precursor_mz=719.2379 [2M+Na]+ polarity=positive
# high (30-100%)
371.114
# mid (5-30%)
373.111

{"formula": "C18H21ClN2O3", "instrument": "Bruker timsTOF Pro 2", "collision_energy": "60 eV", "ccs": "269.7"}
